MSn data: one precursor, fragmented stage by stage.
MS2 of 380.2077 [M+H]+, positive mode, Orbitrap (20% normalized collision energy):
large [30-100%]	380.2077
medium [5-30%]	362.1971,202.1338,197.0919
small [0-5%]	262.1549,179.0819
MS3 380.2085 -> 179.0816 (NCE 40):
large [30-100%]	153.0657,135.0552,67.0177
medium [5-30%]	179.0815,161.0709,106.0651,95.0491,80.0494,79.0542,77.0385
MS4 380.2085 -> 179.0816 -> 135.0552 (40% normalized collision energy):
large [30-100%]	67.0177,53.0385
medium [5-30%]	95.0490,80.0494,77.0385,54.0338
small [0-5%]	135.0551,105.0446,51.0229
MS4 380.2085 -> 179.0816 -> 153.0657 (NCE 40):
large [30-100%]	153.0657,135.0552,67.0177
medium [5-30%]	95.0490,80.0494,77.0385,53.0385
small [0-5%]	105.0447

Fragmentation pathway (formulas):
C21H26N5O2+ -(C12H15N3)-> C9H11N2O2+ -(C2H4O)-> C7H7N2O+
C21H26N5O2+ -(C12H15N3)-> C9H11N2O2+ -(C2H2)-> C7H9N2O2+
What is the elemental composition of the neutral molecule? C21H25N5O2. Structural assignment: CC1Cc2c(C(=O)N3CCC(c4c[nH]c5ncccc45)CC3)n[nH]c2C(C)O1.
